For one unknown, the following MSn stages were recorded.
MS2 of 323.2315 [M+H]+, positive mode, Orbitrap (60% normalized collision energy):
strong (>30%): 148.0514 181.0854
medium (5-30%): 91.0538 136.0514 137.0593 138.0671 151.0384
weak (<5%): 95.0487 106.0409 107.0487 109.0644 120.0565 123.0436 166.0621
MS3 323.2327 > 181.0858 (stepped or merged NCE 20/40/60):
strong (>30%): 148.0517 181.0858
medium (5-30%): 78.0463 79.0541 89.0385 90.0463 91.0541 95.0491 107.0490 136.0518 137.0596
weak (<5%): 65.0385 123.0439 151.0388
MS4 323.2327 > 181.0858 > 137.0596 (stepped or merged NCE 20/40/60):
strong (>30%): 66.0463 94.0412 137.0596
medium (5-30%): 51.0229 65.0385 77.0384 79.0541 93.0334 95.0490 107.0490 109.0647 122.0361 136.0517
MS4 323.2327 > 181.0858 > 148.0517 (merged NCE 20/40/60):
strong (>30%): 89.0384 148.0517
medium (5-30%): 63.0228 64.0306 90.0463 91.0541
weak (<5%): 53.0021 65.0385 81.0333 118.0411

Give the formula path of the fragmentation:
C18H31N2O3+ -(C8H18N2)-> C10H13O3+ -(C2H4O)-> C8H9O2+
C18H31N2O3+ -(C8H18N2)-> C10H13O3+ -(CH5O)-> C9H8O2+
Q: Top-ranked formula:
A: C18H30N2O3
Q: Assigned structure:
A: CCC(C)N1CCN(Cc2cc(OC)c(OC)c(OC)c2)CC1
